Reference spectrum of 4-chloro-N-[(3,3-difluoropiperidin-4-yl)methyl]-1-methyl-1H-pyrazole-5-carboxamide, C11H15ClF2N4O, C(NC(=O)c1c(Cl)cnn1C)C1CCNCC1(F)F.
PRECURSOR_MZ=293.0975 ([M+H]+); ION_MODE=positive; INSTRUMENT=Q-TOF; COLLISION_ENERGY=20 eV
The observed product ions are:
strong (>30%): 114.072 [C6H9FN+] 244.066 [C10H12ClFN3O+] 273.092 [C11H15ClFN4O+] 293.098 [C11H16ClF2N4O+]
medium (5-30%): 94.066 102.072 [C5H9FN+] 134.079 [C6H10F2N+] 143.002 [C5H4ClN2O+] 172.028 [C6H7ClN3O+] 236.059 [C11H11ClN3O+] 253.086 [C11H14ClN4O+]
weak (<5%): 132.083
Collision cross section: 162.8
